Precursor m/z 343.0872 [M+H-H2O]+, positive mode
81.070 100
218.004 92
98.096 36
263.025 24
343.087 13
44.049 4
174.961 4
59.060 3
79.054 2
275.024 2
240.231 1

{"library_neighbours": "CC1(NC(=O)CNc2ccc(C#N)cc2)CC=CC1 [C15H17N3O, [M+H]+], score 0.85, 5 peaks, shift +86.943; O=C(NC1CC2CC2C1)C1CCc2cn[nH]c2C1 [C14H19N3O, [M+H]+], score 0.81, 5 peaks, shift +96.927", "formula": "C15H21ClN2O4S", "fragments": "263.025 C9H12ClN2O3S+, 218.004 C8H9ClNO2S+, 98.096 C6H12N+, 81.070 C6H9+, 44.049 C2H6N+", "smiles": "OC1(CNC(=O)C(C)NS(=O)(=O)c2ccc(Cl)cc2)CCCC1", "instrument": "Orbitrap ID-X", "collision_energy": "20% (normalized)"}
